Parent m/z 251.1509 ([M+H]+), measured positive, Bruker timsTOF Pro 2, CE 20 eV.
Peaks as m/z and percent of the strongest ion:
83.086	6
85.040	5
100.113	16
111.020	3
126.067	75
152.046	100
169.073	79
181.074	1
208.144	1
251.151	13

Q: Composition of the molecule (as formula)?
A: C12H18N4O2
Q: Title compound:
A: 3-[(1-ethylcyclopropyl)methyl]-1-(6-methoxypyrimidin-4-yl)urea
Q: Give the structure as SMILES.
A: CCC1(CNC(=O)Nc2cc(OC)ncn2)CC1
